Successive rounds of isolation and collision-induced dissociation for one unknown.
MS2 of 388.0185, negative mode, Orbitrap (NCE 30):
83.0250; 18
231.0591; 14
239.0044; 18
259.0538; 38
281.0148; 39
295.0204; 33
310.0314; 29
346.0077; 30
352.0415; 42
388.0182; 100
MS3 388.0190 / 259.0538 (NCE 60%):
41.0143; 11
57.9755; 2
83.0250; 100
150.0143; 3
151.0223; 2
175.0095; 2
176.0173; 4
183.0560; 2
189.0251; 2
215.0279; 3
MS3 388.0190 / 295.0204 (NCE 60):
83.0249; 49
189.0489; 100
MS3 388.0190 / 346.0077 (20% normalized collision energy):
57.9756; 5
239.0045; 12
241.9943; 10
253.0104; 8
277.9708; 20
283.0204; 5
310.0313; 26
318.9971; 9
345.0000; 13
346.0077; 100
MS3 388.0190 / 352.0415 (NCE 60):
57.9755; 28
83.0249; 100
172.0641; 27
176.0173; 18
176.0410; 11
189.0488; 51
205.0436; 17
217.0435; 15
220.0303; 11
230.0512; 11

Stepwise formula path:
C14H15ClN3O4S2-, minus C2H2O gives C12H13ClN3O3S2-
C14H15ClN3O4S2-, minus ClH gives C14H14N3O4S2-
adduct	[M-H]-
formula	C14H16ClN3O4S2
class	Benzene and substituted derivatives / Benzenesulfonamides
name	PIK-93
smiles	CC(=O)Nc1nc(C)c(-c2ccc(Cl)c(S(=O)(=O)NCCO)c2)s1
